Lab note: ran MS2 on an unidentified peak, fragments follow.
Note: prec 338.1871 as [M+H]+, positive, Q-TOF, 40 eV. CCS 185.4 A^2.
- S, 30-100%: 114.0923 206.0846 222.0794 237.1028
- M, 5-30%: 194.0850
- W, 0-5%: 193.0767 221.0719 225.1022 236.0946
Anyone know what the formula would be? C20H23N3O2. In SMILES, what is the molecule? CC1COCCN1Cc1nc2ccccc2n1-c1ccc(OC)cc1. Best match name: 1-(4-methoxyphenyl)-2-[(3-methylmorpholin-4-yl)methyl]-1H-1,3-benzodiazole.
